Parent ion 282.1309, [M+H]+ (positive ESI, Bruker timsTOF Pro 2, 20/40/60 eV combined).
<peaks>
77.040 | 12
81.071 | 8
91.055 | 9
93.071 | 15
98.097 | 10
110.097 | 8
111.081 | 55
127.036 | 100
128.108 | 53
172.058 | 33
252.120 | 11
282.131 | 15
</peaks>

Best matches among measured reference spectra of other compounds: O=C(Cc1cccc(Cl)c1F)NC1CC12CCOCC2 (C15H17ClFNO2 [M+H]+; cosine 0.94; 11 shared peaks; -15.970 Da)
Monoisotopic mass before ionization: 281.1227
Top-ranked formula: C15H17F2NO2
Structure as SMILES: O=C(Cc1cccc(F)c1F)NC1CC12CCOCC2
